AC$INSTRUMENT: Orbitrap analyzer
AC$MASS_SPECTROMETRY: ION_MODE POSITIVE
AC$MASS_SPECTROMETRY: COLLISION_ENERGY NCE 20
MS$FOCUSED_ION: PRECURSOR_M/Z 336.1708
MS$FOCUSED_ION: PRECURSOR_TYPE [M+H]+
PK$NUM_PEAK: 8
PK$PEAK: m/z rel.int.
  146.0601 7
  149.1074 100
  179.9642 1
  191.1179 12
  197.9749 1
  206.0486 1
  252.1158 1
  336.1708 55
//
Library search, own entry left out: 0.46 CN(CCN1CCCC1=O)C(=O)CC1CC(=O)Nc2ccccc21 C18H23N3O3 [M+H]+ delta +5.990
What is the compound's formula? C20H21N3O2
Which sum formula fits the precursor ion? C20H22N3O2+
Main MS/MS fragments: 191.1179 C11H15N2O+; 149.1074 C9H13N2+; 146.0601 C9H8NO+
Structure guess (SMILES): O=C1CC(CC(=O)N(Cc2ccccn2)C2CC2)c2ccccc2N1
